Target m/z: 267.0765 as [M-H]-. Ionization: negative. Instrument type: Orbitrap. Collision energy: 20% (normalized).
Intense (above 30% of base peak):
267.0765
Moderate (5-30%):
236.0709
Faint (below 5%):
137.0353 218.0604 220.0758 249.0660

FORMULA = C15H12N2O3
SMILES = O=C(C=CNc1cccc([N+](=O)[O-])c1)c1ccccc1
